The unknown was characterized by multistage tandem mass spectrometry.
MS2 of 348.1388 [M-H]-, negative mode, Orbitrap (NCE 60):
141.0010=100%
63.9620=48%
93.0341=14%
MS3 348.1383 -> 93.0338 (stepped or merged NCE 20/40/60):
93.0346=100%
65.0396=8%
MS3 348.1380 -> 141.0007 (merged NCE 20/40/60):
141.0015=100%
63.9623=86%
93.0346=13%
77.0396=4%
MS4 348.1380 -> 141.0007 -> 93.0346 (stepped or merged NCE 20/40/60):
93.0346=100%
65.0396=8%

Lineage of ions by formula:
C17H22N3O3S- -(C11H17N3O)-> C6H5O2S- -(OS)-> C6H5O-
1. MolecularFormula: C17H23N3O3S
2. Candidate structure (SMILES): c1c(C)nn(C(C)C)c1NC(=O)CCCS(=O)(=O)c1ccccc1
